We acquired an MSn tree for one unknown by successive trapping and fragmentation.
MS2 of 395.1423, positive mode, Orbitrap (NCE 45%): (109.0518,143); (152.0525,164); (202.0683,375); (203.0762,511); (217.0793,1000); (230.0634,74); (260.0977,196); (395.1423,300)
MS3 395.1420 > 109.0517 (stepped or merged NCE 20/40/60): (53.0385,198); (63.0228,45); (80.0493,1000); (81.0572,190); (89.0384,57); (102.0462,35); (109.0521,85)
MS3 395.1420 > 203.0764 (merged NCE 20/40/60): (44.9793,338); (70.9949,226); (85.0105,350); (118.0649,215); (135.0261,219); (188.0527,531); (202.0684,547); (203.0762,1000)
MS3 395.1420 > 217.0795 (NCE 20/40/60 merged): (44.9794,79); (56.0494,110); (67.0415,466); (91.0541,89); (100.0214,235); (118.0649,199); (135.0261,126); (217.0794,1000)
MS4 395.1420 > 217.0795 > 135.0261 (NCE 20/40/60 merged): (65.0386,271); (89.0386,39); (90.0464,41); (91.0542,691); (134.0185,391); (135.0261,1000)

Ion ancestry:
C22H23N2O3S+ -(C10H10NO3)-> C12H13NS+
C22H23N2O3S+ -(C10H10O3)-> C12H13N2S+
Which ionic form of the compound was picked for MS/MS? [M+H]+. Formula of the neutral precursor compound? C22H22N2O3S. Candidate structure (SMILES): CC(=O)c1ccc(OCC(=O)NCc2sc(-c3ccccc3C)nc2C)cc1.
